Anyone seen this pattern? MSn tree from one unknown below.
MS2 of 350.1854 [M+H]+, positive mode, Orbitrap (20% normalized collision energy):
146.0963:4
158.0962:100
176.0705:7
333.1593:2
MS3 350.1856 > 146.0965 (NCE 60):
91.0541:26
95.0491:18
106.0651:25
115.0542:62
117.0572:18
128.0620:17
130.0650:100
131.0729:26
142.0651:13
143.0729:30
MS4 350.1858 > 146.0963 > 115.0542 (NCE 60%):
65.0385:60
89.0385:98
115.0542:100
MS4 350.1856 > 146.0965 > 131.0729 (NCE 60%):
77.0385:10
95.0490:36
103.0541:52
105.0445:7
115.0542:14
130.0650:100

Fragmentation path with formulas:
C21H24N3O2+ -(C11H12N2O2)-> C10H12N+ -(CH5N)-> C9H7+
C21H24N3O2+ -(C11H12N2O2)-> C10H12N+ -(CH3)-> C9H9N+
{"formula": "C21H23N3O2", "class": "Organoheterocyclic compounds > Indoles and derivatives > Tryptamines and derivatives", "smiles": "Cc1[nH]c2ccccc2c1CCNCc1ccc(C=CC(=O)NO)cc1", "name": "Panobinostat"}
